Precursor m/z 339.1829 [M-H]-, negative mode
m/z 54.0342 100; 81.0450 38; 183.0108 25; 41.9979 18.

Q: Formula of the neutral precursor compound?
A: C19H24N4O2
Q: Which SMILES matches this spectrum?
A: CC(C)CC(=O)N1CCc2cc(CNC(=O)c3ccnn3C)ccc21
Q: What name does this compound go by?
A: 1-METHYL-N-{[1-(3-METHYLBUTANOYL)-2,3-DIHYDRO-1H-INDOL-5-YL]METHYL}-1H-PYRAZOLE-5-CARBOXAMIDE
Q: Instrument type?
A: Orbitrap ID-X
Q: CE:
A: 60% (normalized)
